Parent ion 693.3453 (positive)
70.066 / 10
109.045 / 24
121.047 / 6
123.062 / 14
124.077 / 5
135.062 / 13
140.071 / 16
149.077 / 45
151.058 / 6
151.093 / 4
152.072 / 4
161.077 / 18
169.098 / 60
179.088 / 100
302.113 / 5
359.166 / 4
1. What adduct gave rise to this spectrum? [2M+H]+
2. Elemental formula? C19H23FN2O3
3. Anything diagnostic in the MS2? 109.045 = fluorobenzyl; 70.066 = pyrrolinium (proline/pyrrolidine immonium)
4. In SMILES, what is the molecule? O=C(NC1(c2ccc(F)cc2)CCOCC1)C1CC(=O)N(C2CC2)C1
5. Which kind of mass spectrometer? Bruker timsTOF Pro 2
6. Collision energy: 60 eV
7. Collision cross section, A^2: 254.4
